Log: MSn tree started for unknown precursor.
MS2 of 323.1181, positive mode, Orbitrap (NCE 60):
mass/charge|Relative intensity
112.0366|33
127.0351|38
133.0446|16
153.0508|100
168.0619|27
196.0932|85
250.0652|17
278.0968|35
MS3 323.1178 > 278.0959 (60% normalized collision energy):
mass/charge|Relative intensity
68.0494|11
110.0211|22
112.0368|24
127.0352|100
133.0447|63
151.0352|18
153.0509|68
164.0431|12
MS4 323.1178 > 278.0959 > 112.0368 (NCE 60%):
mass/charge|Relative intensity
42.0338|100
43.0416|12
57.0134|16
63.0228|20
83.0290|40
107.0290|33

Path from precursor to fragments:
C14H16F5N2O+ -(CH3NO)-> C13H13F5N+ -(C10H8F2)-> C3H5F3N+
{"adduct": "[M+H]+", "formula": "C14H15F5N2O", "smiles": "NC1CCC(c2cccc(F)c2F)CN(CC(F)(F)F)C1=O"}
